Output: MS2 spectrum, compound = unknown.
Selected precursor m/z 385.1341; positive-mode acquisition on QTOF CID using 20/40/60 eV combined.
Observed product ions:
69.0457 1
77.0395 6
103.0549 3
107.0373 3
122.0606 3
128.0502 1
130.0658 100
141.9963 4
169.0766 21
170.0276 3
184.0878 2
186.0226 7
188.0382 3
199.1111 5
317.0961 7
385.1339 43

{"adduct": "[M+H]+", "formula": "C19H20N4O3S", "groups": "aniline nitrogen, sulfonamide, benzene ring, pyridine, imidazole", "smiles": "CCOc1ccc(S(=O)(=O)N2CC(n3ccnc3)Cc3ccccc32)cn1"}
